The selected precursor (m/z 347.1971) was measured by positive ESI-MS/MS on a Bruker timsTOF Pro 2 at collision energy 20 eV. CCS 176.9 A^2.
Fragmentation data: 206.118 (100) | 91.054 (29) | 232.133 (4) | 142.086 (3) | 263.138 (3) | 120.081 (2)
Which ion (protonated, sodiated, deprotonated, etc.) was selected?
[M+H]+
Composition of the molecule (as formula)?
C19H26N2O4
Common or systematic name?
benzyl 1-[2-(2-methylbutanamido)acetyl]pyrrolidine-2-carboxylate
2D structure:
CCC(C)C(=O)NCC(=O)N1CCCC1C(=O)OCc1ccccc1
